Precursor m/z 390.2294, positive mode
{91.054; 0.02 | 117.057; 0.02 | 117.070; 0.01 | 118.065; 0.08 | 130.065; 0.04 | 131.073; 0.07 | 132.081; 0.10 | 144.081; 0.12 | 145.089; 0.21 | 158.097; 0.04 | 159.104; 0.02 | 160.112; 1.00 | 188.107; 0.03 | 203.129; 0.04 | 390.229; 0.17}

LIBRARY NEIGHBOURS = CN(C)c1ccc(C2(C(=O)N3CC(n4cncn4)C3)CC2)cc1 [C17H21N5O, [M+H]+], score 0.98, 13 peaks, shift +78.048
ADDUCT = [M+H]+
NEUTRAL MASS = 389.2216
FORMULA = C23H27N5O
INSTRUMENT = Orbitrap ID-X
COLLISION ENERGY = stepped or merged NCE 20/30/60
